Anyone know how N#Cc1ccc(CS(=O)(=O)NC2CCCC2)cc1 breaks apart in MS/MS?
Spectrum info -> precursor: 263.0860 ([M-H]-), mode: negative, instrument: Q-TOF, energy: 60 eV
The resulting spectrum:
abundant, 30-100% at m/z 63.9623 116.0509.
less abundant, 5-30% at m/z 102.0329 115.0316.
low abundance, 0-5% at m/z 102.0368.
Ion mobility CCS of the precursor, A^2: 160.9
